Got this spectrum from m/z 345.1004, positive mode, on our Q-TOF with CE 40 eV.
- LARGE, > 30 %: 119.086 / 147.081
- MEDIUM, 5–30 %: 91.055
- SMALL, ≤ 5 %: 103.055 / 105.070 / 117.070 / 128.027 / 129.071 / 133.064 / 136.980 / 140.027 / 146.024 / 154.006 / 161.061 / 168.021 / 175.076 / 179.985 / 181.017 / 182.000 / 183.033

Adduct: [M+H]+
Candidate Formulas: C11H16F4N4O2S (+0.3 ppm), C18H17ClN2O3 (+1.0 ppm), C24H12N2O (-5.3 ppm); 90 CHNOPSFCl formulas within 10 ppm
Formula: C18H17ClN2O3
Fragments: 182.000 C8H5ClNO2+; 147.081 C10H11O+; 128.027 C6H7ClN+; 119.086 C9H11+; 91.055 C7H7+
Diagnostic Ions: 91.055 = benzyl/tropylium
Smiles: Cc1cc2c(cc1C)C(C(=O)Nc1cc(C(N)=O)ccc1Cl)CO2
